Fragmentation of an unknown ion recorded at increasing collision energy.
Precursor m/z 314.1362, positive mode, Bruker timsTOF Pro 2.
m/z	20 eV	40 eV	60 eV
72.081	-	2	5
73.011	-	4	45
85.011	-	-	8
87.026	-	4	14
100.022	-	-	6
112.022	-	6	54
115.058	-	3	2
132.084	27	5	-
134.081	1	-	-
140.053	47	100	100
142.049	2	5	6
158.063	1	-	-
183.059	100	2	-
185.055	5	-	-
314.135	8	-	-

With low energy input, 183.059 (C8H11N2OS+) is the prominent product ion; with high energy input, 140.053 (C7H10NS+) is.
adduct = [M+H]+
formula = C14H23N3OS2
smiles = S1CCN(C(=O)NC(CC)c2ncc(C)s2)CC1(C)C
